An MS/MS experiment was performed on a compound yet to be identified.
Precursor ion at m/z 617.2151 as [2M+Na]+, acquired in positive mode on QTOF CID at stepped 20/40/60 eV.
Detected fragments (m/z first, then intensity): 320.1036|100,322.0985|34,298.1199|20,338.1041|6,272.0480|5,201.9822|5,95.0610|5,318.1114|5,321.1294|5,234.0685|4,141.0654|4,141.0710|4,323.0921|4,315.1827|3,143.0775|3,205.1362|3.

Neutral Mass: 297.1132
Formula: C15H20ClNO3
Rdbe: 6
Groups: amide, alcohol, benzene ring, aryl chloride
Smiles: CCOC1CC(O)(CNC(=O)c2cccc(C)c2Cl)C1
